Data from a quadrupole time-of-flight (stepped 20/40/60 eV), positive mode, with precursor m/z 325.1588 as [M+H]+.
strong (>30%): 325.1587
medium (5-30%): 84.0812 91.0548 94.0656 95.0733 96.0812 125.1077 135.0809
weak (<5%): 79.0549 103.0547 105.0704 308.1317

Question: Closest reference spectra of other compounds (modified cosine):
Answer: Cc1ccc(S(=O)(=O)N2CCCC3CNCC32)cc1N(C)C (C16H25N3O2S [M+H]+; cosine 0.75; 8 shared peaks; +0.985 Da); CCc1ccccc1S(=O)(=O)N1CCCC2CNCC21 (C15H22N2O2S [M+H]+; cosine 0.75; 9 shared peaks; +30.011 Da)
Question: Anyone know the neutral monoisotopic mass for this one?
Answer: 324.1508
Question: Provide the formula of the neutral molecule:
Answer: C16H24N2O3S
Question: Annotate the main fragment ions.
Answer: 135.0809 C9H11O+, 125.1077 C7H13N2+, 96.0812 C6H10N+, 95.0733 C6H9N+, 84.0812 C5H10N+
Question: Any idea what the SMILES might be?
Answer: COc1c(C)cc(C)cc1S(=O)(=O)N1CCCC2CNCC21
Question: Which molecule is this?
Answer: (4aS,7aS)-1-(2-methoxy-3,5-dimethylbenzenesulfonyl)-octahydro-1H-pyrrolo[3,4-b]pyridine
